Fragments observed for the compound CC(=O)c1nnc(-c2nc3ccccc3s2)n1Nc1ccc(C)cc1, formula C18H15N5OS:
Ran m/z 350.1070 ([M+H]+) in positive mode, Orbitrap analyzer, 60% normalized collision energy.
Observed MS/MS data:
S >30%: m/z 79.0540 [C6H7+] / 106.0649 [C7H8N+] / 161.0167
M 5-30%: m/z 91.0540 [C7H7+] / 119.0601 / 150.0007 / 173.0947 / 180.0114
